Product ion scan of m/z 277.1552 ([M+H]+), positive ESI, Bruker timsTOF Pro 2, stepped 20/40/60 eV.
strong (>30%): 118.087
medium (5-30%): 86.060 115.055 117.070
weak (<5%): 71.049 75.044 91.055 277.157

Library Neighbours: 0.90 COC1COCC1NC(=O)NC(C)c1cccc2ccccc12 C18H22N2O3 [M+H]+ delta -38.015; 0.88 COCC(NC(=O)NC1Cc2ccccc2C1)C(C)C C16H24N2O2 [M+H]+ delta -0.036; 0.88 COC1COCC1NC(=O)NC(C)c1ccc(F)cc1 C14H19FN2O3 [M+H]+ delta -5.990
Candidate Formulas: C15H20N2O3 (+1.9 ppm), C13H22F2N2S (+2.7 ppm), C10H21ClN6O (+5.0 ppm), C13H17FN6 (-7.1 ppm), C15H20F4 (-7.9 ppm); 13 CHNOPSFCl formulas within 10 ppm
Formula: C15H20N2O3
Fragments: 118.087 C5H12NO2+; 117.070 C9H9+; 115.055 C9H7+; 91.055 C7H7+; 86.060 C4H8NO+; 71.049 C4H7O+
Groups: methoxy, urea, benzene ring
Smiles: C1(OC)COCC1NC(=O)NC1Cc2ccccc2C1
